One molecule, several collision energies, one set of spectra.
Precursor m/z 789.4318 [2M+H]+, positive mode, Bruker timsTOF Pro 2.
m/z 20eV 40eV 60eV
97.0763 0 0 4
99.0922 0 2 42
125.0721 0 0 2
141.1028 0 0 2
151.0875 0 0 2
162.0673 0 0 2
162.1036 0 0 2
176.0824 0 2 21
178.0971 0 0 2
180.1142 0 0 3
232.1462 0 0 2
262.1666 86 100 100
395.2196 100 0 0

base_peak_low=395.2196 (C21H27N6O2+); base_peak_high=262.1666 (C13H20N5O+)
FORMULA	C21H26N6O2
SMILES	Cc1cccc(NC(=O)N2CCN(Cc3cc(-c4cnn(C)c4C)no3)CC2)c1
NAME	4-{[3-(1,5-dimethyl-1H-pyrazol-4-yl)-1,2-oxazol-5-yl]methyl}-N-(3-methylphenyl)piperazine-1-carboxamide
